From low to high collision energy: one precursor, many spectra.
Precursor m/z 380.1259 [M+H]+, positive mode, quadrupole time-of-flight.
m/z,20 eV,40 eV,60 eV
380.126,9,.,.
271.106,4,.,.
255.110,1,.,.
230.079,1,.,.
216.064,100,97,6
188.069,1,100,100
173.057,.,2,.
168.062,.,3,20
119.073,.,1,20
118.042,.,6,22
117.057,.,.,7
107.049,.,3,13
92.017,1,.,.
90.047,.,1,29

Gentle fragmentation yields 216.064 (C10H9F3NO+) as the main ion, while stronger fragmentation makes 188.069 (C9H9F3N+) the main ion.
Annotate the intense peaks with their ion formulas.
216.064 C10H9F3NO+, 188.069 C9H9F3N+, 168.062 C9H8F2N+, 119.073 C8H9N+, 107.049 C7H7O+
Provide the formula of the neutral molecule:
C15H20F3N3O3S
SMILES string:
CN(C)S(=O)(=O)N(Cc1ccc(C(=O)NCC(F)(F)F)cc1)C1CC1
